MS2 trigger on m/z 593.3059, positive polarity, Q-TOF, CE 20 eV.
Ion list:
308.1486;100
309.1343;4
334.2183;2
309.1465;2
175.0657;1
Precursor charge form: [2M+Na]+
What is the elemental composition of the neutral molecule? C15H19N5O
